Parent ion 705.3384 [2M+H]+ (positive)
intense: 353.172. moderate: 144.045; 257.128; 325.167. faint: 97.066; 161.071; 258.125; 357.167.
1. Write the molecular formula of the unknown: C18H20N6O2
2. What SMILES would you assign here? C1(O)CC(Cn2ccnc2)CC1NC(=O)c1ccc(-n2ccnn2)cc1
3. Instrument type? Bruker timsTOF Pro 2
4. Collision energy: 20/40/60 eV combined
5. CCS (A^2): 255.0
